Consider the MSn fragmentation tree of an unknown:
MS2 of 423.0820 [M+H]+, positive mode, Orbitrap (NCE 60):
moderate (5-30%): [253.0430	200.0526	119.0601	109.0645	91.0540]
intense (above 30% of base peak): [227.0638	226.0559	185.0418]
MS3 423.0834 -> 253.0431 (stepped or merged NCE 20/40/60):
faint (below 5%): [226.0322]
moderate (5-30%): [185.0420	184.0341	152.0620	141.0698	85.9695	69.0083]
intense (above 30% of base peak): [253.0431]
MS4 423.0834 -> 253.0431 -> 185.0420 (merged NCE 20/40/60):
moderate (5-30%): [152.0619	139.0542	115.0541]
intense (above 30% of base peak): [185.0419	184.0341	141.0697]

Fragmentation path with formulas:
C22H19N2O3S2+ -(C8H10O2S)-> C14H9N2OS+
Identify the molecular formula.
C22H18N2O3S2
What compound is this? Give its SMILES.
Cc1ccc(S(=O)(=O)CC(=O)Nc2nc(-c3ccc4ccccc4c3)cs2)cc1
